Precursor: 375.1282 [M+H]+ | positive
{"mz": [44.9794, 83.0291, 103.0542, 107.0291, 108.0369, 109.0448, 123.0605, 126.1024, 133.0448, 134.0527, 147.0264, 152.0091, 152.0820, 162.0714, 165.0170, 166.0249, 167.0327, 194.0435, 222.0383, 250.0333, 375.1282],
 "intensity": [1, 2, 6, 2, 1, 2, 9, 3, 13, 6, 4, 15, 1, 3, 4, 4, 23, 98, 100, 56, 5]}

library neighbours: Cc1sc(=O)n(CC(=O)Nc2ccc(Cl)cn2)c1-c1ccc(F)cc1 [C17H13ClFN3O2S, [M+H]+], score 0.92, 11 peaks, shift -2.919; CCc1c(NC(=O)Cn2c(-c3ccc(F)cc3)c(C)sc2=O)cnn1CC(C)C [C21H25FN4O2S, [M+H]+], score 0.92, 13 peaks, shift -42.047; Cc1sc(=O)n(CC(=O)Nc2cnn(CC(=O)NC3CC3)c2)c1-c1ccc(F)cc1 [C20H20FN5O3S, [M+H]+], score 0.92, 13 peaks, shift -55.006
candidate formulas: C17H21ClF2N2O3 (+0.1 ppm), C18H19FN4O2S (-0.9 ppm), C13H20ClFN8S (+1.3 ppm), C15H17F3N4O4 (+2.0 ppm), C13H22F4N4S2 (-3.4 ppm); 60 CHNOPSFCl formulas within 5 ppm
formula: C18H19FN4O2S
smiles: CCc1nn(C)cc1NC(=O)Cn1c(-c2ccc(F)cc2)c(C)sc1=O
instrument: Orbitrap ID-X, MSn scans merged into one pseudo-MS2
collision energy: stepped or merged NCE 20/30/40/60
